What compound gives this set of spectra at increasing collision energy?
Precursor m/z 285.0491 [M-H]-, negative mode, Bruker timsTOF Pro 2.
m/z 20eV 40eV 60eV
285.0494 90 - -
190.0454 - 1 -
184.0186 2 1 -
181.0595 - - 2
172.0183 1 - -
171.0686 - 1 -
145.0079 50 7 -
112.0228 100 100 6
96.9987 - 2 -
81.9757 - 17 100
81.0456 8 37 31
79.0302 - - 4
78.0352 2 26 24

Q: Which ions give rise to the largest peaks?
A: 145.0079 C4H5N2O2S-; 112.0228 C5H6NS-; 81.0456 C4H5N2-
Q: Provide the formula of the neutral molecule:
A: C10H14N4O2S2
Q: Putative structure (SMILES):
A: Cc1nc(CNS(=O)(=O)c2cnn(C)c2)sc1C
Q: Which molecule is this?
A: N-[(4,5-dimethyl-1,3-thiazol-2-yl)methyl]-1-methyl-1H-pyrazole-4-sulfonamide
